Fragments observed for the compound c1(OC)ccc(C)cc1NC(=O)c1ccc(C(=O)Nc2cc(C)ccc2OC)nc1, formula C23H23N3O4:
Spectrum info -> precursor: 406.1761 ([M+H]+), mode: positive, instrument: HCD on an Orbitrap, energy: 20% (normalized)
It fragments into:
# over 30%
406.1760 [C23H24N3O4+] 388.1654 [C23H22N3O3+]
# 5 to 30%
328.1401 287.1029 269.0920 [C15H13N2O3+] 259.1076 241.0970 [C14H13N2O2+]
# up to 5%
251.0814 [C15H11N2O2+]
